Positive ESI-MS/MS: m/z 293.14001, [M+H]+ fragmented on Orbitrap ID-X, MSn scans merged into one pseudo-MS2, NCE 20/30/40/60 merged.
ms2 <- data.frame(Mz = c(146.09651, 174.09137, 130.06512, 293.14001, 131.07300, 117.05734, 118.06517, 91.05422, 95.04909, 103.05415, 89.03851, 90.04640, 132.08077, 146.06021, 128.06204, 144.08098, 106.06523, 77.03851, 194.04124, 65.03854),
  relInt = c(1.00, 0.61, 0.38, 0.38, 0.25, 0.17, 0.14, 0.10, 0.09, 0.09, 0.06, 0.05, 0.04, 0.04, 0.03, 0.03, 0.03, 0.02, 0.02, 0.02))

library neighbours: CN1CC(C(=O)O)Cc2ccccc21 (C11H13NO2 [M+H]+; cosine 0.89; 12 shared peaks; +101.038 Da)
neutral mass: 292.1324
candidate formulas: C17H16N4O (+1.1 ppm), C9H17F5N4O (+1.6 ppm), C17H24S2 (+2.7 ppm), C14H17FN4O2 (-2.8 ppm), C6H19ClF2N8O (-3.8 ppm); 11 CHNOPSFCl formulas within 5 ppm
formula: C17H16N4O
fragments: 174.09137 C11H12NO+; 146.09651 C10H12N+; 131.07300 C9H9N+; 130.06512 C9H8N+; 117.05734 C8H7N+
groups: amide; benzene ring
name: 2-(1H-benzotriazol-1-yl)-1-(2-methyl-2,3-dihydro-1H-indol-1-yl)ethanone
smiles: CC1Cc2ccccc2N1C(=O)Cn1nnc2ccccc21
